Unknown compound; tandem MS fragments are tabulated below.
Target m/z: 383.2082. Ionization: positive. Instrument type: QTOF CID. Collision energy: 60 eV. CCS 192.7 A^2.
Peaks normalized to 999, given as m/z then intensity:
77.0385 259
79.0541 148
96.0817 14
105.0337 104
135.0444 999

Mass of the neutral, [M+H]+ basis: 383.2082 - 1.0073 = 382.2009 Da
60 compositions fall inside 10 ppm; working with C21H26N4O3 (+1.1 ppm; RDBE 11).
Fragment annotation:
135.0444 C8H7O2+, loss of C13H20N4O
105.0337 C7H5O+, loss of C14H22N4O2
79.0541 C6H7+, loss of C15H20N4O3
77.0385 C6H5+, loss of C15H22N4O3; phenyl
The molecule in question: N-{1-[(1,3-dioxaindan-4-yl)methyl]azepan-4-yl}-N-[(pyrimidin-5-yl)methyl]acetamide (C21H26N4O3), SMILES c1ncncc1CN(C(C)=O)C1CCCN(Cc2cccc3c2OCO3)CC1.
